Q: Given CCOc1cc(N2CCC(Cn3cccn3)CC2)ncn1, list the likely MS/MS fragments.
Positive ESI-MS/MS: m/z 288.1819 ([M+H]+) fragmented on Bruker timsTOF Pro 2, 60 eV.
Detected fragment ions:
s (above 30% of base peak): m/z 79.0553 95.0247 98.0970 124.0515 138.0670
m (5-30%): m/z 68.0142 77.0395 81.0461 81.0709 96.0321 96.0816 192.1133
